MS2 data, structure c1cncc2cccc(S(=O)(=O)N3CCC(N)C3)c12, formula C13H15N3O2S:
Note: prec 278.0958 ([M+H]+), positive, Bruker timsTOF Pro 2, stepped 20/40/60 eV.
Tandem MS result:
[85.077, 5] = C4H9N2+
[102.047, 9]
[128.051, 21] = C9H6N+
[129.058, 64] = C9H7N+
[146.061, 33]
[192.012, 7] = C9H6NO2S+
[194.028, 23] = C9H8NO2S+
[278.097, 100] = C13H16N3O2S+
Collision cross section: 163.0
